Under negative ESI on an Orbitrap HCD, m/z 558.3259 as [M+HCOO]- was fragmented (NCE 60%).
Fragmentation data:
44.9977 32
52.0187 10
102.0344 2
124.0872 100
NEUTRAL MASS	513.3279
FORMULA	C29H41F2N5O
CLASS	Alkaloids and derivatives / Tropane alkaloids
SMILES	Cc1nnc(C(C)C)n1C1CC2CCC(C1)N2CCC(NC(=O)C1CCC(F)(F)CC1)c1ccccc1
NAME	Maraviroc
